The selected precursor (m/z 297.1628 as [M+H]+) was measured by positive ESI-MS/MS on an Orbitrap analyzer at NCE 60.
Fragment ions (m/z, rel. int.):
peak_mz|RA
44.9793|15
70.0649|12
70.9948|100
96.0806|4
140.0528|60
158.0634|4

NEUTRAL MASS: 296.1558
PRECURSOR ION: C15H25N2O2S+
FRAGMENTS: 140.0528 C7H10NS+; 96.0806 C6H10N+; 70.0649 C4H8N+
FORMULA: C15H24N2O2S
RDBE: 5
GROUPS: carboxylic acid, tertiary amine, piperidine, thiazole
SMILES: CC(C)c1nc(CN2CCCC(CCC(=O)O)C2)cs1
